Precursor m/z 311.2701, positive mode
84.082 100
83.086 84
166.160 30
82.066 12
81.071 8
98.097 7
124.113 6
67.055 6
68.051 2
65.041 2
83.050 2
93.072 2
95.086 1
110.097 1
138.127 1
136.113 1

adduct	[M+H]+
candidate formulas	C18H34N2O2 (+2.6 ppm), C11H31FN8O (+7.5 ppm), C13H32F2N6 (-9.1 ppm)
formula	C18H34N2O2
fragments	166.160 C11H20N+, 84.082 C5H10N+, 83.086 C6H11+, 82.066 C5H8N+, 81.071 C6H9+
rdbe	3
smiles	CCOC1CC(O)(CNC2CCN(C3CCCCC3)CC2)C1
instrument	Bruker timsTOF Pro 2
collision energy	60 eV
ccs	176.6
